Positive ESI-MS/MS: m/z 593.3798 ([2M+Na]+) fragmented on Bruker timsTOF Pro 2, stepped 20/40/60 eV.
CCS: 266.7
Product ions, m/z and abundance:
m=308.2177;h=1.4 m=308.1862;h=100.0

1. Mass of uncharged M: 285.1953
2. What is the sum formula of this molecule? C16H23N5
3. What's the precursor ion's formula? C32H46N10Na+
4. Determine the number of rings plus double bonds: 8
